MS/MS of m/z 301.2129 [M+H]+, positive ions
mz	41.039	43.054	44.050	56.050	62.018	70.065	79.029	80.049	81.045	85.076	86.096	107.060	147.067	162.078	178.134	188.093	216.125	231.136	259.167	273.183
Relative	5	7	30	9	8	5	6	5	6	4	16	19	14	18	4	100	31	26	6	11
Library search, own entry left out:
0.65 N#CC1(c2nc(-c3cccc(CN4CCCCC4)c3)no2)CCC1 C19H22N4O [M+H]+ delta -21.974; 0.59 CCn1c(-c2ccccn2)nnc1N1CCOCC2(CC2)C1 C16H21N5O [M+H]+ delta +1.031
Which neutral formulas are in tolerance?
C16H24N6 (-2.1 ppm), C15H28N2O4 (+2.4 ppm), C18H27F3 (-2.9 ppm)
Which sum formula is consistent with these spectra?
C16H24N6
Functional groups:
tertiary amine, piperazine
Name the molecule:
1-{3-CYCLOBUTYL-[1,2,4]TRIAZOLO[4,3-B]PYRIDAZIN-6-YL}-4-(PROPAN-2-YL)PIPERAZINE
Which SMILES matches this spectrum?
CC(C)N1CCN(c2ccc3nnc(C4CCC4)n3n2)CC1
Instrument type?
Orbitrap ID-X
CE:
60% (normalized)
